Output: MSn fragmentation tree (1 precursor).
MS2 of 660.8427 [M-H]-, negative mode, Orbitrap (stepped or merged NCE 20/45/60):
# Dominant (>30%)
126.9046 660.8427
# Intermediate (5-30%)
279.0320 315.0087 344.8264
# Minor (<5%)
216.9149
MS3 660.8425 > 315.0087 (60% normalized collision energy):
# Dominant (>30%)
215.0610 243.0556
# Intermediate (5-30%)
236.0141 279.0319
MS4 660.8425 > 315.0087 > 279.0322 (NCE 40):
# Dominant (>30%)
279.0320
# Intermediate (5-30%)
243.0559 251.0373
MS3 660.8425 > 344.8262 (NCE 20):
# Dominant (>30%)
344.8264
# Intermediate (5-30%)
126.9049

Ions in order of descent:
C22H13Cl2I2N2O2- -(C6H4I2O)-> C16H9Cl2N2O- -(ClH)-> C16H8ClN2O-
C22H13Cl2I2N2O2- -(C16H10Cl2N2O)-> C6H3I2O-
1. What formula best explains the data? C22H14Cl2I2N2O2
2. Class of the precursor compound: Benzene and substituted derivatives / Diphenylacetonitriles
3. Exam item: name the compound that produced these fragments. Closantel
4. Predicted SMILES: N#CC(c1ccc(Cl)cc1)c1cc(C)c(NC(=O)c2cc(I)cc(I)c2O)cc1Cl
